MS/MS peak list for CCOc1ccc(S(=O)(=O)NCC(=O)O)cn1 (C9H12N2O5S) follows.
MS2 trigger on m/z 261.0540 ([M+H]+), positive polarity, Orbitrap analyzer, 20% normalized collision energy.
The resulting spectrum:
big peaks, >30%: 233.0226, 261.0539
mid-size peaks, 5-30%: 187.0171, 157.9904
small peaks, <5%: 176.0012
